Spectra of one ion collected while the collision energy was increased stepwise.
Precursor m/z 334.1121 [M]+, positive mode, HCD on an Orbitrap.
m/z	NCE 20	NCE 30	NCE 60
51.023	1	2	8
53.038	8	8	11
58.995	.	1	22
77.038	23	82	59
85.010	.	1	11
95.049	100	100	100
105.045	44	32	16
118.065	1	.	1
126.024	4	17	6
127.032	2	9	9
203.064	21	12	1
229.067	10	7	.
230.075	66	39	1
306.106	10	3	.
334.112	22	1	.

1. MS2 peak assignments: 77.038 C6H5+
2. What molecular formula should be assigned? C18H16N5S+
3. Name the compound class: Organoheterocyclic compounds > Azoles > Tetrazoles
4. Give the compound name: Thiazolyl Blue cation
5. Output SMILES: Cc1nc(-[n+]2nc(-c3ccccc3)nn2-c2ccccc2)sc1C
